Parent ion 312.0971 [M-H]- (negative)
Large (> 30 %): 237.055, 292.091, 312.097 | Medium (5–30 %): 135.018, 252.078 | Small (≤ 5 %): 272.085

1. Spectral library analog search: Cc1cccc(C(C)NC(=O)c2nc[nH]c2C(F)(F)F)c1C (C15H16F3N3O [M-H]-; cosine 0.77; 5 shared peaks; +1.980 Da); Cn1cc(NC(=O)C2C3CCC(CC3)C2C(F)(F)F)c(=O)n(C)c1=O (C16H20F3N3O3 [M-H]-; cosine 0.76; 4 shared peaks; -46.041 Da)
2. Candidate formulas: C14H14F3N3O2 (+1.8 ppm), C11H15F4N3O3 (-1.8 ppm), C12H11N9O2 (+2.6 ppm), C14H20ClN3OS (+9.0 ppm), C9H12F5N7 (-9.8 ppm); 46 CHNOPSFCl formulas within 10 ppm
3. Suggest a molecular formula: C14H14F3N3O2
4. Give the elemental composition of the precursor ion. C14H13F3N3O2-
5. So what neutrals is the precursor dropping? FH (hydrogen fluoride) to 292.091
6. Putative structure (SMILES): COc1ccc(C(C)NC(=O)c2nc[nH]c2C(F)(F)F)cc1
7. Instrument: Bruker timsTOF Pro 2
8. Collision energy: 20 eV
9. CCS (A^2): 173.6
